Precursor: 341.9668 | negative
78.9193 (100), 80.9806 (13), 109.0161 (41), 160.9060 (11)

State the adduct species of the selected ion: [M-H]-. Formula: C10H10BrN5O2S. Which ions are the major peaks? 160.9060 C4H2BrS-, 109.0161 C3HN4O-, 80.9806 C4HS-, 78.9193 Br-. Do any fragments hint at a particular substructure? 78.9193 = bromide. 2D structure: CNC(=O)Cn1cnc(NC(=O)c2ccc(Br)s2)n1. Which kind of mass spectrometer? Bruker timsTOF Pro 2. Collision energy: 60 eV. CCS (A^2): 168.2.
